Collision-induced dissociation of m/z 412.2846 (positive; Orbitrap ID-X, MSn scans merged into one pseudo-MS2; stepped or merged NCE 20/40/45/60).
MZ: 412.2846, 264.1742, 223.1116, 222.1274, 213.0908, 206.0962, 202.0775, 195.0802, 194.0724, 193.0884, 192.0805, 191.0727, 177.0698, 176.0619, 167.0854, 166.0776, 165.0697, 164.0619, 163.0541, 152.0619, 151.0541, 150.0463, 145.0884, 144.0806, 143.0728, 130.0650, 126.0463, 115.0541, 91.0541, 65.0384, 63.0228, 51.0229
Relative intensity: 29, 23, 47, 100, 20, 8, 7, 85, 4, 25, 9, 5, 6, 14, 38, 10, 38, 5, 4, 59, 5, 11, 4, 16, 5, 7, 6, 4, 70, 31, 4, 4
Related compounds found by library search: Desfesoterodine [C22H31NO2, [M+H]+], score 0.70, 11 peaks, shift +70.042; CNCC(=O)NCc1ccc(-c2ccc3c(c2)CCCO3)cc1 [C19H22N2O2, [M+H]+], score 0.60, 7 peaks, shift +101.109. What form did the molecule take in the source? [M+H]+. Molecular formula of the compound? C26H37NO3. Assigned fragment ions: 223.1116 C16H15O+, 195.0802 C14H11O+, 167.0854 C13H11+, 165.0697 C13H9+, 91.0541 C7H7+. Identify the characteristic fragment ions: 91.0541 = benzyl/tropylium. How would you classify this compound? Diphenylmethanes. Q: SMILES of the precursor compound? CC(C)C(=O)Oc1ccc(CO)cc1C(CCN(C(C)C)C(C)C)c1ccccc1. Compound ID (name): Fesoterodine.
